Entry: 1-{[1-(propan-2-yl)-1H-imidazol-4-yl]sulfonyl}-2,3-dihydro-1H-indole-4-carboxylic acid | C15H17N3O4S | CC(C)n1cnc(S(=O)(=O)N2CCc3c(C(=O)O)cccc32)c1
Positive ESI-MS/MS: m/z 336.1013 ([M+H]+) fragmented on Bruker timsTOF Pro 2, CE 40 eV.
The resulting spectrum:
95.025 (28), 114.996 (30, C3H3N2OS+), 117.058 (94, C8H7N+), 118.065 (417, C8H8N+), 144.045 (160, C9H6NO+), 146.060 (27, C9H8NO+), 162.055 (310, C9H8NO2+), 163.063 (999, C9H9NO2+), 187.033 (29)
CCS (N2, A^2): 174.8
